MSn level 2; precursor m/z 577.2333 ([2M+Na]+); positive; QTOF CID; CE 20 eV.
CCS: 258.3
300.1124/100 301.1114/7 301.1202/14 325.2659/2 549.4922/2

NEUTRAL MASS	277.1227
FORMULA	C14H16FN3O2
PRECURSOR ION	C28H32F2N6NaO4+
FRAGMENTS	300.1124 C14H16FN3NaO2+
